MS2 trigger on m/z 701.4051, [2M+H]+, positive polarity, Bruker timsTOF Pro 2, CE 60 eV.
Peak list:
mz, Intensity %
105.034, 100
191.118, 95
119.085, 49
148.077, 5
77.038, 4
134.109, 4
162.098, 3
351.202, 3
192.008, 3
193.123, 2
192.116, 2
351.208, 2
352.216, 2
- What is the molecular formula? C22H26N2O2
- Annotate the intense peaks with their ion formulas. 191.118 C11H15N2O+; 119.085 C9H11+; 105.034 C7H5O+
- Which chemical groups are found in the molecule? amide, benzene ring, piperazine
- Which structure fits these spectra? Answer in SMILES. Cc1ccc(CCC(=O)N2CCN(C(=O)c3ccccc3)CC2)c(C)c1
